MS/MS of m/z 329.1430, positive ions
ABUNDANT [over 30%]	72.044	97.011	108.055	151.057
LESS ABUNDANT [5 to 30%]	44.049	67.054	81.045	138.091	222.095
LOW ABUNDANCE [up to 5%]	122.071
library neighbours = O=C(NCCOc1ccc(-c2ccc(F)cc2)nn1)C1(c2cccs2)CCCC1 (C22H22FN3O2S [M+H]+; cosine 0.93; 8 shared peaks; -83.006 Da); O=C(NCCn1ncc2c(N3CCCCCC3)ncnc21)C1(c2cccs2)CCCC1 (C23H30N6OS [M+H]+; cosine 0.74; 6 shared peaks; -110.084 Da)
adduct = [M+H]+
neutral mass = 328.1358
formula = C17H20N4OS
fragments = 151.057 C9H11S+; 108.055 C5H6N3+; 97.011 C5H5S+; 72.044 C3H6NO+; 67.054 C5H7+
rdbe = 10
groups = amide, thiophene, imidazole, pyrazole
smiles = O=C(NCCn1ccn2nccc12)C1(c2cccs2)CCCC1
instrument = Orbitrap ID-X
collision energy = NCE 60%
